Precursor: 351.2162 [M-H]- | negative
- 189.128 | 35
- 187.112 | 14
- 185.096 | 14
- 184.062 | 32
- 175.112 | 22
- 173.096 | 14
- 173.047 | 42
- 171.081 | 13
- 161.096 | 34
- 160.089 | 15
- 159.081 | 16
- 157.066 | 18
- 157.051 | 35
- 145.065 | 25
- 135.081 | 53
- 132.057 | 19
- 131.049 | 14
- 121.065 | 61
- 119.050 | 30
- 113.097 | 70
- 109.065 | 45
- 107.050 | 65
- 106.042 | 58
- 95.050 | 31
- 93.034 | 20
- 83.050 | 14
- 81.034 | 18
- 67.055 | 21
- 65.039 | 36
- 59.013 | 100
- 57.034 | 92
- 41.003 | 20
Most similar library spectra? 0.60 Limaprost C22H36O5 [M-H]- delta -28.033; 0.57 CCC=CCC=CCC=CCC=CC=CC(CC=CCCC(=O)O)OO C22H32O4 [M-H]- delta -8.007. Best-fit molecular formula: C20H32O5. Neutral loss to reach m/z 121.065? C12H22O4. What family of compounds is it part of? Eicosanoids. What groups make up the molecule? carboxylic acid, ketone, alcohol. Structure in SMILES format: C1(O)CC(=O)C(CC=CCCCC(=O)O)C1C=CC(O)CCCCC. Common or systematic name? Prostaglandin E2. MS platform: Orbitrap ID-X. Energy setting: NCE 60%.
